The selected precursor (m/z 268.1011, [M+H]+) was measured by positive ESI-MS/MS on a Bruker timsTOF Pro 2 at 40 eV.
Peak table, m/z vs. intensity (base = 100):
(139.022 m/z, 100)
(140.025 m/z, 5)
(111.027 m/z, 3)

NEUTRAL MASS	267.0929
CANDIDATE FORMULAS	C13H17NO3S (+3.4 ppm), C8H18ClN5OS (+6.6 ppm), C7H18N5O2PS (+7.3 ppm); 17 CHNOPSFCl formulas within 10 ppm
FORMULA	C13H17NO3S
FRAGMENTS	139.022 C7H7OS+
SMILES	Cc1cc(C(=O)N2CCCCC2C(=O)O)sc1C
NAME	(2R)-1-(4,5-dimethylthiophene-2-carbonyl)piperidine-2-carboxylic acid
